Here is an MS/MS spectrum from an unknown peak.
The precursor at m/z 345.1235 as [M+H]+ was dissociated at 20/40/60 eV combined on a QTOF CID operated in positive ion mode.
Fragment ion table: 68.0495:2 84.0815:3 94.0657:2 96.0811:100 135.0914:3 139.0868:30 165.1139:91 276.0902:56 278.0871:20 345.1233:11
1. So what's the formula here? C16H17ClN6O
2. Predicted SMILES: Clc1ccccc1-c1nnc(CN2CCCC2Cn2cncn2)o1
